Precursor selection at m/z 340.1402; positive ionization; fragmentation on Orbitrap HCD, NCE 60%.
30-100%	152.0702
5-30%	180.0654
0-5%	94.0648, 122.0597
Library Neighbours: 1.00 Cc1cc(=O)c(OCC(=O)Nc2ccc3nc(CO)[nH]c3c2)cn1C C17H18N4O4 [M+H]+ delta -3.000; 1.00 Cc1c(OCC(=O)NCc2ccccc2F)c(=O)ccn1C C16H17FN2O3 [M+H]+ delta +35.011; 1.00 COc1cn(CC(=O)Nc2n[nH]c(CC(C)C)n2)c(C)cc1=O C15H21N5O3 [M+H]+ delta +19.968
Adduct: [M+H]+
Formula: C17H17N5O3
Precursor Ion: C17H18N5O3+
Fragments: 180.0654 C9H10NO3+, 152.0702 C8H10NO2+, 122.0597 C7H8NO+
Groups: amide, methoxy, benzene ring, pyridine
Smiles: COc1cn(CC(=O)Nc2cccc(-c3ncn[nH]3)c2)c(C)cc1=O
